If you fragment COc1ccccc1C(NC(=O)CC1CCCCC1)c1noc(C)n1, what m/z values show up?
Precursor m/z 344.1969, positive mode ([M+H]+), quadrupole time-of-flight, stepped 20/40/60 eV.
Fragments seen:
77.0386 9 C6H5+
79.0540 6 C6H7+
97.1015 4 C7H13+
104.0499 3 C7H6N+
107.0495 86 C7H7O+
112.0507 5 C4H6N3O+
121.0551 4
131.0561 5
134.0604 2 C8H8NO+
136.0763 11 C8H10NO+
161.0713 7 C9H9N2O+
203.0819 100 C11H11N2O2+
220.1078 3 C11H14N3O2+
